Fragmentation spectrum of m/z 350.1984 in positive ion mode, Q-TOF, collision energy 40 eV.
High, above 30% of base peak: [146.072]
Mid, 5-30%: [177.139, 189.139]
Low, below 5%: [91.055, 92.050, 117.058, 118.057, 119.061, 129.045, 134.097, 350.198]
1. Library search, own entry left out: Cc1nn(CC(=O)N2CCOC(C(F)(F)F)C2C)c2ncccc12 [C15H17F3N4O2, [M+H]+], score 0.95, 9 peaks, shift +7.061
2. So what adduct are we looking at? [M+H]+
3. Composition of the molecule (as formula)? C20H23N5O
4. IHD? 12
5. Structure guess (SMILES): Cc1ccc(C2CCN(C(=O)Cn3nc(C)c4cccnc43)CC2)cn1
